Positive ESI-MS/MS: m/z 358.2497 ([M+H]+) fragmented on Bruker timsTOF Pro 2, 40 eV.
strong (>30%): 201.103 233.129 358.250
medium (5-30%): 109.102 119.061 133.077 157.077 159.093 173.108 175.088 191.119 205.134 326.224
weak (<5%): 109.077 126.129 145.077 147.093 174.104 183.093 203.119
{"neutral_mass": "357.2416", "precursor_ion": "C21H32N3O2+", "fragments": "233.129 C13H17N2O2+, 205.134 C12H17N2O+, 201.103 C12H13N2O+, 191.119 C11H15N2O+, 173.108 C11H13N2+, 159.093 C10H11N2+, 133.077 C8H9N2+, 109.102 C8H13+", "formula": "C21H31N3O2", "rdbe": "8", "groups": "amide; methoxy; pyrazole", "smiles": "COCCn1nccc1C12CCC(C1)C2C(=O)NCC12CCC(CC1)C2"}
